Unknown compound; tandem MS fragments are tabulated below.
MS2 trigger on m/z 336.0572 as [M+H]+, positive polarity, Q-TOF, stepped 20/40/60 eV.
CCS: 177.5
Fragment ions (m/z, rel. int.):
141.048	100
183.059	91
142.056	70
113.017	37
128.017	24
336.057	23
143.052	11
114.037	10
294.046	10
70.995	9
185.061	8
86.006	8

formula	C15H14ClN3O2S
smiles	CCN(C(C)=O)c1nc(COc2ccc(C#N)cc2Cl)cs1
